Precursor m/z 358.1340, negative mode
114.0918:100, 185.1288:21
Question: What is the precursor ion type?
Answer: [M+Cl]-
Question: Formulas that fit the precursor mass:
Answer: C16H22FN3O3 (+0.2 ppm), C17H26NO3P (-1.3 ppm), C19H21N3O2 (+3.8 ppm); 14 CHNOPSFCl formulas within 5 ppm
Question: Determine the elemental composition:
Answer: C16H22FN3O3
Question: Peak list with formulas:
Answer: 185.1288 C9H17N2O2-, 114.0918 C6H12NO-
Question: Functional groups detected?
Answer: urea; carbamate; benzene ring; aryl fluoride
Question: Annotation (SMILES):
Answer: CCNC(=O)NC1CCCC(OC(=O)Nc2ccc(F)cc2)C1
Question: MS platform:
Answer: Orbitrap ID-X
Question: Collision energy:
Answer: 60% (normalized)
